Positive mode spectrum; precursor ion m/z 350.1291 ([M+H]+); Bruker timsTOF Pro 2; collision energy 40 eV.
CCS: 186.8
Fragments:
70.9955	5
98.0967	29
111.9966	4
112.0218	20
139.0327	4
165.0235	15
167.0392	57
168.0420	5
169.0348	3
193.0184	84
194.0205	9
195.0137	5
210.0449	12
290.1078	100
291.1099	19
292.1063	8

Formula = C15H19N5O3S
Smiles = COC(=O)C1(NC(=O)c2sc(-c3nnc[nH]3)nc2C)CCCCC1
